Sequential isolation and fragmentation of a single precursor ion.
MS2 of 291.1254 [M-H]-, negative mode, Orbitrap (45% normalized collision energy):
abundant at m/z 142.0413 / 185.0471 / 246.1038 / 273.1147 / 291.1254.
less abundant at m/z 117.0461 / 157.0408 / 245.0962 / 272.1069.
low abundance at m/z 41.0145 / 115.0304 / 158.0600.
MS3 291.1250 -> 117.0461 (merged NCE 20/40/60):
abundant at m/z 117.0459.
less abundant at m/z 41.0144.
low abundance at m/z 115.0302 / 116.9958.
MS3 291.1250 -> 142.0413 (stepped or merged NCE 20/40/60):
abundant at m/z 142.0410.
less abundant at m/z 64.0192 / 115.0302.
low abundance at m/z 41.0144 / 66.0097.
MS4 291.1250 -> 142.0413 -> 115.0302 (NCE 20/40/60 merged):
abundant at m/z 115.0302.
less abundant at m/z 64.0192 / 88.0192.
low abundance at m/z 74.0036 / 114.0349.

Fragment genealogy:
C17H15N4O- -(C9H11NO)-> C8H4N3- -(CHN)-> C7H3N2-
Neutral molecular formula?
C17H16N4O
Structure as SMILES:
Cc1cc(C)cc(C(=O)Nc2ccccc2-c2ncn[nH]2)c1
